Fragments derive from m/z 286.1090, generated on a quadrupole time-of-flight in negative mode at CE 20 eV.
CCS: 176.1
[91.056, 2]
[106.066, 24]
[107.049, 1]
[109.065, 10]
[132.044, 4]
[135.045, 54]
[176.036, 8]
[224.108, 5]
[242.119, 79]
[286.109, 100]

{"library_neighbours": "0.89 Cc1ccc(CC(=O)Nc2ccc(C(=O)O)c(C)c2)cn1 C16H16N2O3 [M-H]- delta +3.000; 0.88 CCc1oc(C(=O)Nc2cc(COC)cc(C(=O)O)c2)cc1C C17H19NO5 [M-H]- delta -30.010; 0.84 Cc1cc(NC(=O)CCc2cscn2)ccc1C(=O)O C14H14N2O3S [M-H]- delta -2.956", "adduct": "[M-H]-", "formula": "C16H17NO4", "precursor_ion": "C16H16NO4-", "fragments": "242.119 C15H16NO2-, 135.045 C8H7O2-, 106.066 C7H8N-", "groups": "carboxylic acid, amide, benzene ring, furan", "smiles": "CCc1cc(C)c(C(=O)Nc2cc(C(=O)O)ccc2C)o1", "name": "3-(5-ethyl-3-methylfuran-2-amido)-4-methylbenzoic acid"}
